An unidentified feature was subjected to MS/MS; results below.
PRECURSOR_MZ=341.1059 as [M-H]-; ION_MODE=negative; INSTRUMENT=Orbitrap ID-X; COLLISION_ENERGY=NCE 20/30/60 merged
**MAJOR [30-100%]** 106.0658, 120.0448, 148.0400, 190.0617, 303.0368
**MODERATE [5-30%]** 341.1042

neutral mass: 342.1135
precursor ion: C19H18ClN2O2-
fragments: 148.0400 C8H6NO2-, 106.0658 C7H8N-
formula: C19H19ClN2O2
rdbe: 11
groups: imide; secondary amine; benzene ring; aryl chloride
smiles: Cc1ccc(N2C(=O)CC(NCCc3ccc(Cl)cc3)C2=O)cc1
